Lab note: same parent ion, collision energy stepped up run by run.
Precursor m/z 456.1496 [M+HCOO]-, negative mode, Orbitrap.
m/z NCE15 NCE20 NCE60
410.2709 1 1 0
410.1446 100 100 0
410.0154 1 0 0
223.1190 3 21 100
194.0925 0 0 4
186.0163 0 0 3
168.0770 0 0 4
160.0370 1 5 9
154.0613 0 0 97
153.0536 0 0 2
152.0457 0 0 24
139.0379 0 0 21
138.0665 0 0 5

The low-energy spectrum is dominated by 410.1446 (C18H19F3N5O3-), the high-energy spectrum by 223.1190 (C10H15N4O2-).
Can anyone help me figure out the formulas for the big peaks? 410.1446 C18H19F3N5O3-; 223.1190 C10H15N4O2-. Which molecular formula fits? C18H20F3N5O3. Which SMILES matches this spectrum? COc1cc(N2CCN(C(=O)Nc3cccc(C(F)(F)F)c3)CC2)nc(OC)n1.
